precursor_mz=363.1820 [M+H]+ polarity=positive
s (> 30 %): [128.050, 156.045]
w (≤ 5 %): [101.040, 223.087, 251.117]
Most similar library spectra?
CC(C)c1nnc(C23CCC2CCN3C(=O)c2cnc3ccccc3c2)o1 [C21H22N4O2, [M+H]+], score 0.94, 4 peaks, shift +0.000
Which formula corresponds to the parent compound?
C21H22N4O2
Can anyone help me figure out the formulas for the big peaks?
156.045 C10H6NO+, 128.050 C9H6N+
Structural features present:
amide; benzene ring; pyridine; pyrrolidine
2D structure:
CC(C)c1nnc(C23CCC2CCN3C(=O)c2cncc3ccccc23)o1
MS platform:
Bruker timsTOF Pro 2
CE:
40 eV
Collision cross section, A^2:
184.4
